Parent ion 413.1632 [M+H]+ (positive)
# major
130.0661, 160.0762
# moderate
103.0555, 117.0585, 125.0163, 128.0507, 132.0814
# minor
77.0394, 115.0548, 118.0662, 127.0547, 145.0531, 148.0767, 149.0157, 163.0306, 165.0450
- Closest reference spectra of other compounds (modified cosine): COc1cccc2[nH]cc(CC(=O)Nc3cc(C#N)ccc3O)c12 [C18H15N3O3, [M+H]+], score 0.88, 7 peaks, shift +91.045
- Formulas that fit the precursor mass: C20H28O7S (+0.8 ppm), C23H25ClN2O3 (+1.3 ppm), C21H24N4O3S (-2.4 ppm); 162 CHNOPSFCl formulas within 10 ppm
- Which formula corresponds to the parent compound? C23H25ClN2O3
- Formula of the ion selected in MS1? C23H26ClN2O3+
- MS2 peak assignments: 160.0762 C10H10NO+, 132.0814 C9H10N+, 130.0661 C9H8N+, 125.0163 C7H6Cl+, 117.0585 C8H7N+
- Substructure-indicative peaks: 130.0661 = indolylmethyl (quinolinium); 125.0163 = chlorobenzyl; 77.0394 = phenyl
- Molecular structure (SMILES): COc1cccc2[nH]cc(CC(=O)NCC3(c4ccc(Cl)cc4)CCOCC3)c12
- Which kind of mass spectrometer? Bruker timsTOF Pro 2
- Collision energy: 60 eV
- Collision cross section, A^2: 195.7
